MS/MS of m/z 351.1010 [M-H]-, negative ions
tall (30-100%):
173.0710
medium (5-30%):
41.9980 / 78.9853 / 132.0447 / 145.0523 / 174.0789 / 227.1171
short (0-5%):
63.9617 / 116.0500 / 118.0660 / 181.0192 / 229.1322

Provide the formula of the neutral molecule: C16H20N2O5S. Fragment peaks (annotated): 173.0710 C10H9N2O-; 132.0447 C8H6NO-; 41.9980 CNO-. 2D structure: CS(=O)(=O)N1CCc2cc(C(=O)N3CCCC(C(=O)O)C3)ccc21. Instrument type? Orbitrap ID-X. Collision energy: NCE 60%.
